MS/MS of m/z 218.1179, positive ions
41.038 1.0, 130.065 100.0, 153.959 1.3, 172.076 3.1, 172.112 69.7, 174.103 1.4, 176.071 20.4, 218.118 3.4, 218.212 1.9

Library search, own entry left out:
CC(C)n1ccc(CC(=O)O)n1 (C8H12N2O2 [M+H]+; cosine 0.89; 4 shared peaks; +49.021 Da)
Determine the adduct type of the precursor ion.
[M+H]+
Exact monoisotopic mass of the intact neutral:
217.1103
Possible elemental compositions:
C6H15N7S (-1.6 ppm), C13H15NO2 (+1.6 ppm), C10H16FNO3 (-3.7 ppm)
Best-fit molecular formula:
C13H15NO2
Annotated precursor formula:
C13H16NO2+
Diagnostic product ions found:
130.065 = indolylmethyl (quinolinium)
What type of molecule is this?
Organoheterocyclic compounds > Indoles and derivatives
Assigned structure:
n1(C(C)C)cc(CC(=O)O)c2ccccc21
MS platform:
Orbitrap ID-X
Energy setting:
NCE 30
